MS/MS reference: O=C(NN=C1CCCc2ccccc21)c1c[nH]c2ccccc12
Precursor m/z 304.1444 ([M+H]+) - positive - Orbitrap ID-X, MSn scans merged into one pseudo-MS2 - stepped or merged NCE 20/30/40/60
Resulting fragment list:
63.023 → 10, 65.038 → 10, 89.038 → 40 = C7H5+, 91.054 → 28 = C7H7+, 115.054 → 16 = C9H7+, 116.049 → 39 = C8H6N+, 117.057 → 17 = C8H7N+, 117.070 → 19 = C9H9+, 118.065 → 36 = C8H8N+, 128.062 → 4 = C10H8+, 130.065 → 5 = C9H8N+, 134.060 → 4, 143.073 → 11 = C10H9N+, 144.044 → 52 = C9H6NO+, 144.081 → 100 = C10H10N+, 161.071 → 6 = C9H9N2O+, 161.107 → 24 = C10H13N2+, 187.086 → 77 = C11H11N2O+, 304.145 → 89 = C19H18N3O+.
